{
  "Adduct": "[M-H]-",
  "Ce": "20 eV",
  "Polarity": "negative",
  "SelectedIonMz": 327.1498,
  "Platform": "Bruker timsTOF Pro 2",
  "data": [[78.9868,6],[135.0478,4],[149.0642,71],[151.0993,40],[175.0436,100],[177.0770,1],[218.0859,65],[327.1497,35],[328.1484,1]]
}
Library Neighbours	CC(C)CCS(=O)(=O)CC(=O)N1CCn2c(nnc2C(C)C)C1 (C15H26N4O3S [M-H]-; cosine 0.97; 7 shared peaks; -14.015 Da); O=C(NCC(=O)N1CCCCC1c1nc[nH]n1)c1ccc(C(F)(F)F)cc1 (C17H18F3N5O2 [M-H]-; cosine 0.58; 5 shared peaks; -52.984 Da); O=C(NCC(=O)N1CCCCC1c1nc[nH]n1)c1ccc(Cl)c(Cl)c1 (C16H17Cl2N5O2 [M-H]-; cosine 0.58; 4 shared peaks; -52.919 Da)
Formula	C14H24N4O3S
Groups	amide; sulfone
Smiles	CCc1nnc2n1CCN(C(=O)CS(=O)(=O)CCC(C)C)C2
Name	1-{3-ethyl-5H,6H,7H,8H-[1,2,4]triazolo[4,3-a]pyrazin-7-yl}-2-(3-methylbutanesulfonyl)ethan-1-one
